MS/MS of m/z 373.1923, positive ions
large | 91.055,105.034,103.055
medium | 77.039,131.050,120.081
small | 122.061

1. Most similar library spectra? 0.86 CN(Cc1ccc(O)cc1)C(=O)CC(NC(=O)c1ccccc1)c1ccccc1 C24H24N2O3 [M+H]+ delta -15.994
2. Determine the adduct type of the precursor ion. [M+H]+
3. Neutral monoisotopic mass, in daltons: 372.1838
4. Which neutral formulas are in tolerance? C15H31Cl2FN4O (-2.3 ppm), C24H24N2O2 (+3.3 ppm), C18H32ClF3S (-4.1 ppm), C18H29ClN2O4 (+9.2 ppm), C11H29N6O6P (-9.7 ppm); 70 CHNOPSFCl formulas within 10 ppm
5. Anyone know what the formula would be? C24H24N2O2
6. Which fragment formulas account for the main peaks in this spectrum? 105.034 C7H5O+; 103.055 C8H7+; 91.055 C7H7+
7. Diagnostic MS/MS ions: 105.034 = benzoyl, 91.055 = benzyl/tropylium, 77.039 = phenyl
8. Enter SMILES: O=C(CC(NC(=O)c1ccccc1)c1ccccc1)N(C)Cc1ccccc1
9. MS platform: Bruker timsTOF Pro 2
10. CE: 60 eV
11. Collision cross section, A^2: 193.0
